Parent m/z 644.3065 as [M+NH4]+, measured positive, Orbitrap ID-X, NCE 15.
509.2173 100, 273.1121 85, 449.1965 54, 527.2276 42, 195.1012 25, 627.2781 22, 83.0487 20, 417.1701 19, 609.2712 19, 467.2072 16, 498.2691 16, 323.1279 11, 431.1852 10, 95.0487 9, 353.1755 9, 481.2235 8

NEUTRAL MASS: 626.2727
FORMULA: C34H42O11
PRECURSOR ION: C34H46NO11+
CLASS: Prenol lipids / Triterpenoids
GROUPS: ester; lactone; ketone; alcohol; methoxy; furan
SMILES: CC=C(C)C(=O)OC1C2(O)CC3=C4CC(=O)OC(c5ccoc5)C4(C)CCC3C(C)(C2=O)C(C(OC(C)=O)C(=O)OC)C1(C)C
